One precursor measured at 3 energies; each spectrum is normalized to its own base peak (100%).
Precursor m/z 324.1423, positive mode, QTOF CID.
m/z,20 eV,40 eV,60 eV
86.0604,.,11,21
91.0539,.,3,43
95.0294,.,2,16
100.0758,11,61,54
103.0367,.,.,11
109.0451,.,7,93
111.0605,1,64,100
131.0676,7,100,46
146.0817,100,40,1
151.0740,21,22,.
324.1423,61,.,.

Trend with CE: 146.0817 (C6H12NO3+) dominant early, 111.0605 (C7H8F+) dominant late.
Q: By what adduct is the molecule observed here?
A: [M+H]+
Q: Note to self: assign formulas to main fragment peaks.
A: 151.0740 C7H10F3+, 146.0817 C6H12NO3+, 131.0676 C7H9F2+, 111.0605 C7H8F+, 109.0451 C7H6F+, 103.0367 C5H5F2+, 100.0758 C5H10NO+, 91.0539 C7H7+
Q: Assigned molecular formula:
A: C14H20F3NO4
Q: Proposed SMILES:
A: COC1(C(=O)O)CCN(C(=O)C2CCCC(C(F)(F)F)C2)C1
